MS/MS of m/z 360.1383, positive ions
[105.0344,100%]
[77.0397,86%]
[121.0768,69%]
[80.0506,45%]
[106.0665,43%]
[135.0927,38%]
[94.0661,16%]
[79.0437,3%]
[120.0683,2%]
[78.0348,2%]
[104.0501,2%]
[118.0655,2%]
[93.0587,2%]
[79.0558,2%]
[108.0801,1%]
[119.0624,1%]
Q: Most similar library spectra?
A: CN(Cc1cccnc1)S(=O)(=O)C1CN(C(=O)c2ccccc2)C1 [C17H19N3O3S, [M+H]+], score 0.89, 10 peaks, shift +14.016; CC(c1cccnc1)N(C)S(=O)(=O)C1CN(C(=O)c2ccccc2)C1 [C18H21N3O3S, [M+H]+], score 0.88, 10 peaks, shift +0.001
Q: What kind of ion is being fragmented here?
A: [M+H]+
Q: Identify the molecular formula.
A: C18H21N3O3S
Q: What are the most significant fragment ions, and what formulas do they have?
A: 121.0768 C7H9N2+, 105.0344 C7H5O+, 77.0397 C6H5+
Q: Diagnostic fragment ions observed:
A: 105.0344 = benzoyl; 77.0397 = phenyl
Q: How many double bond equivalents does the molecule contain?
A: 10
Q: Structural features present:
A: amide; sulfonamide; benzene ring; pyridine
Q: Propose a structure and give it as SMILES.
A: CC(c1ccncc1)N(C)S(=O)(=O)C1CN(C(=O)c2ccccc2)C1
Q: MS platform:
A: Bruker timsTOF Pro 2
Q: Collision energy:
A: 60 eV
Q: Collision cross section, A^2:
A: 180.5
